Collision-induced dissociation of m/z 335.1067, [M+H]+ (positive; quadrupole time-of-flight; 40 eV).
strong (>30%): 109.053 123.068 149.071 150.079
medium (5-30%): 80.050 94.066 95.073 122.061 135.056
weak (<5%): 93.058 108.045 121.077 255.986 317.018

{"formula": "C16H18N2O4S", "smiles": "COc1ccc(C)cc1S(=O)(=O)N1CCOc2nc(C)ccc21"}
